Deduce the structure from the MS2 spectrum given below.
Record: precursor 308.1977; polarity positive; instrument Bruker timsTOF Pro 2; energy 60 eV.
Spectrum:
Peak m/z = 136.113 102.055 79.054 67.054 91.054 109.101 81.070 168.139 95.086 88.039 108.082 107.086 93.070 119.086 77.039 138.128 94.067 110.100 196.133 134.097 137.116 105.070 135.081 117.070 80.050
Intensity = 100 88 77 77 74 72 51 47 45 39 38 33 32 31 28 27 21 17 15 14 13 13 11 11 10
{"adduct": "[M+H]+", "precursor_ion": "C16H26N3O3+", "formula": "C16H25N3O3", "rdbe": "6", "smiles": "C1CCCC2CC(C(=O)OC)N(Cc3nc(CCC)no3)C12"}
